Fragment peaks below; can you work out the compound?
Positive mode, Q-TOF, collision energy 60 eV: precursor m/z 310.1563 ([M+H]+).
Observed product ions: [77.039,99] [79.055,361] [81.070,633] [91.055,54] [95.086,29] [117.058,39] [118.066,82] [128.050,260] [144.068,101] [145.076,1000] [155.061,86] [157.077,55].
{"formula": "C18H19N3O2", "name": "2-[(cyclohex-3-en-1-yl)formamido]-N-(quinolin-8-yl)acetamide", "smiles": "O=C(CNC(=O)C1CC=CCC1)Nc1cccc2cccnc12"}
